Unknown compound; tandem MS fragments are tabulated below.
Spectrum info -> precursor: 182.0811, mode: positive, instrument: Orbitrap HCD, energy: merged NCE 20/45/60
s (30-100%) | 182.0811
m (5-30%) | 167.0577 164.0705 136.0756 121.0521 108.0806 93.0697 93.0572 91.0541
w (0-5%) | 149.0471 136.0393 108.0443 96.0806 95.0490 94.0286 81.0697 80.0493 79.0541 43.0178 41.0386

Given [M+H]+, one obtains M = 182.0811 - 1.0073 = 181.0738 Da.
Candidate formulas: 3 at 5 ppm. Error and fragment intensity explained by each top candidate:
C9H11NO3 -0.4 ppm, 100%
C7H13F2NS +0.8 ppm, 15%
C4H12ClN5O +4.3 ppm, 4%
Unlike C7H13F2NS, C9H11NO3 can explain m/z 121.0521, namely as C7H7NO+.
C9H11NO3 was retained as the molecular formula: -0.4 ppm, RDBE 5, best fragment agreement.
Which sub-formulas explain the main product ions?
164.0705 C9H10NO2+, loss of water (H2O)
136.0756 C8H10NO+, loss of formic acid (or H2O + CO) (CH2O2)
121.0521 C7H7NO+, loss of C2H5O2
108.0806 C7H10N+, loss of C2H2O3
93.0572 C6H7N+, loss of C3H5O3
Correct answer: CC(C)c1ccc(C(=O)O)c(=O)[nH]1 with formula C9H11NO3
